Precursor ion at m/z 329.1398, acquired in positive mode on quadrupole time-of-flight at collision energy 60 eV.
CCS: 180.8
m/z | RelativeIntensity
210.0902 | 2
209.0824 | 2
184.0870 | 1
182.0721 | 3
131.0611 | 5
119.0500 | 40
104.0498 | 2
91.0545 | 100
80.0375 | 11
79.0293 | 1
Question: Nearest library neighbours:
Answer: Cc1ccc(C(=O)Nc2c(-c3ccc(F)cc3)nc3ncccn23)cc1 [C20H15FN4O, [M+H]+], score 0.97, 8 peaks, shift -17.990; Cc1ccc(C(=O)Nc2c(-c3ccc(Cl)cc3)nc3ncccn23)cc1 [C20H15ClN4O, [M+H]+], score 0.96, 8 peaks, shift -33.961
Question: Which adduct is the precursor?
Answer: [M+H]+
Question: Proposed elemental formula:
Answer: C20H16N4O
Question: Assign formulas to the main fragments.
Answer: 119.0500 C8H7O+; 91.0545 C7H7+
Question: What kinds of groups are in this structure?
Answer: amide; benzene ring; imidazole; pyrimidine
Question: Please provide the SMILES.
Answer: Cc1ccc(C(=O)Nc2c(-c3ccccc3)nc3ncccn23)cc1
